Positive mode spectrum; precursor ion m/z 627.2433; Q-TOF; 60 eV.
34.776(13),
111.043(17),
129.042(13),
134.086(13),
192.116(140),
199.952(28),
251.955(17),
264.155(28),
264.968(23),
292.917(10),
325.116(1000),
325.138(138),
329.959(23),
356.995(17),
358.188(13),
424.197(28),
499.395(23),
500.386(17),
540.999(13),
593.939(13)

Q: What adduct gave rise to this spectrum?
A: [2M+Na]+
Q: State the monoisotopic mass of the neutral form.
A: 302.1267
Q: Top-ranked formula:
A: C16H18N2O4
Q: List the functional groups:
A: carboxylic acid; amide; benzene ring
Q: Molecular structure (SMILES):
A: CC(=O)N1CCc2cc(C(=O)NC3CC(C(=O)O)C3)ccc21
